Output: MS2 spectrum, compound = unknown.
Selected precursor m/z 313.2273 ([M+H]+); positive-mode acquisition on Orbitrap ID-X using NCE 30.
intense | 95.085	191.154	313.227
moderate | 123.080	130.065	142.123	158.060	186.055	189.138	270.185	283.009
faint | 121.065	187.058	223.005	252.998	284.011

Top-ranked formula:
C20H28N2O
Inferred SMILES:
C1CC2CC1C(C(=O)N1CCN(c3cccc(C)c3C)CC1)C2
